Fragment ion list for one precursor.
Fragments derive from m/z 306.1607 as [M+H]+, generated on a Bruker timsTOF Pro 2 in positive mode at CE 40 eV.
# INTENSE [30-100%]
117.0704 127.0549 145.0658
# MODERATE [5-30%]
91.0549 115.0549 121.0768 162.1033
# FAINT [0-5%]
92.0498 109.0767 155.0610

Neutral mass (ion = [M+H]+): 306.1607 - 1.0073 = 305.1534 Da.
With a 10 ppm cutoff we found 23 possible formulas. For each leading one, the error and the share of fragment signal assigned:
C16H20FN3O2 -1.7 ppm, 100%
C19H19N3O +2.0 ppm, 100%
C9H17F2N9O +3.3 ppm, 93%
C17H24NO2P -3.4 ppm, 88%
C16H23N3OS -9.0 ppm, 100%
Coverage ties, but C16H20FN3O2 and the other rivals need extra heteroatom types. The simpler C19H19N3O is right (+2.0 ppm; RDBE 12).
Fragment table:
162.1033 C9H12N3+, loss of C10H8O
145.0658 C10H9O+, loss of C9H11N3
127.0549 C10H7+, loss of C9H13N3O
121.0768 C7H9N2+, loss of C12H11NO
117.0704 C9H9+, loss of C10H11N3O
115.0549 C9H7+, loss of C10H13N3O
91.0549 C7H7+, loss of C12H13N3O; benzyl/tropylium
Substructure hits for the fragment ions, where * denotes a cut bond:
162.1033 *N(CCC#N)Cc1ccccn1
145.0658 *C(=O)C1CC1c1ccccc1
121.0768 *CN(*)Cc1ccccn1
117.0704 *C1CC1c1ccccc1
Note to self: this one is N#CCCN(Cc1ccccn1)C(=O)C1CC1c1ccccc1, C19H19N3O.
